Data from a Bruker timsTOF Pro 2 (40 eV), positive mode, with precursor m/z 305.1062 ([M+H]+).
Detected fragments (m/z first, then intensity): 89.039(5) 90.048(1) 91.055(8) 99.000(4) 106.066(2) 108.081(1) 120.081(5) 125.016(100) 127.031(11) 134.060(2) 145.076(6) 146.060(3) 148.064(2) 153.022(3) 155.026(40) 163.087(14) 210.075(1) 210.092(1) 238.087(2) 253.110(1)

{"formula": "C16H17ClN2O2", "smiles": "NC(=O)c1cc(C)cc(NCc2cc(Cl)ccc2OC)c1"}
